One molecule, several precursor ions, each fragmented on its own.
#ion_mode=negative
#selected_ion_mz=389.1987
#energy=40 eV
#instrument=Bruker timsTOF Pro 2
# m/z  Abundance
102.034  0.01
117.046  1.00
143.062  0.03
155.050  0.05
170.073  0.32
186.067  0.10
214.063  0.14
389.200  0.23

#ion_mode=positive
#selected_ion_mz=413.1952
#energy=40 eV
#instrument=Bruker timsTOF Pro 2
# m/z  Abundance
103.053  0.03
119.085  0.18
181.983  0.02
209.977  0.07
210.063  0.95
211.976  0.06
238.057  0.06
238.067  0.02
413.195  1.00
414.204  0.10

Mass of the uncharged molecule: 390.2060 from 389.1987 as [M-H]-, 390.2060 from 413.1952 as [M+Na]+.
Question: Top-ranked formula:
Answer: C23H26N4O2
Question: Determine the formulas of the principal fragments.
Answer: from the [M-H]- precursor, 214.063 C11H8N3O2-; 186.067 C10H8N3O-; 170.073 C10H8N3-; 155.050 C11H7O-; 117.046 C7H5N2-
Question: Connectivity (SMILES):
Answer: CC(NC(=O)c1[nH]nc2ccccc12)C(=O)N1CC(c2ccccc2)C(C)(C)C1
